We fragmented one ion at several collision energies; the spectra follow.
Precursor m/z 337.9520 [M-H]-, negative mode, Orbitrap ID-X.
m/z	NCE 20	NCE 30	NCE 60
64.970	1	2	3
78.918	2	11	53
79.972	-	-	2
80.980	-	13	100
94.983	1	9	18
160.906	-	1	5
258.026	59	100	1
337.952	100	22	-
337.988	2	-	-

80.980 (C4HS-) becomes the base peak at high energy, while 337.952 (C10H13BrNO3S2-) holds that role at low energy.
FRAGMENTS: 258.026 C10H12NO3S2-; 94.983 C4HNS-; 80.980 C4HS-; 78.918 Br-
FORMULA: C10H14BrNO3S2
SMILES: O=S(=O)(NCC1CCOCC1)c1ccc(Br)s1
